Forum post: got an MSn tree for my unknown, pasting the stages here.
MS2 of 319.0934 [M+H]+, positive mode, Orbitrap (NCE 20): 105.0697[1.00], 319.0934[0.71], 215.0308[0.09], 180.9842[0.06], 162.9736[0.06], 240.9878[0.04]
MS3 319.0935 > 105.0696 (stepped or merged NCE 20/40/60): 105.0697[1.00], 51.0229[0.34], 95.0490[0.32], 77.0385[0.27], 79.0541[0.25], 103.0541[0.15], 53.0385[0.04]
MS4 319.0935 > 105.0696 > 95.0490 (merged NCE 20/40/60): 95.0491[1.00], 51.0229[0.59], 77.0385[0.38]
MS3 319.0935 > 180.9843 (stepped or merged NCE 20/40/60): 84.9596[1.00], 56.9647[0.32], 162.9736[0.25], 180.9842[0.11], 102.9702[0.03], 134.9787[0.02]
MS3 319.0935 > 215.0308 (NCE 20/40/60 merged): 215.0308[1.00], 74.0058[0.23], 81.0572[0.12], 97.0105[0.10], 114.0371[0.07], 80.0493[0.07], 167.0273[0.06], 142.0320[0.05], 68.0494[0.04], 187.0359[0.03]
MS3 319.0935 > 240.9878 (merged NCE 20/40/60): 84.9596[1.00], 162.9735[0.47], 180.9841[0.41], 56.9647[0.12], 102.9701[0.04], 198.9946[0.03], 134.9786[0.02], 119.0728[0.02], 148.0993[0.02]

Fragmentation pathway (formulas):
C16H19N2OS2+ -(C8H10N2OS2)-> C8H9+
C16H19N2OS2+ -(C8H8)-> C8H11N2OS2+
C16H19N2OS2+ -(C4H14O)-> C12H5N2S2+
- Which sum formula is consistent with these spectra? C16H18N2OS2
- Deduced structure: CSc1nc2c(c(=O)n1CCc1ccccc1)SC(C)C2
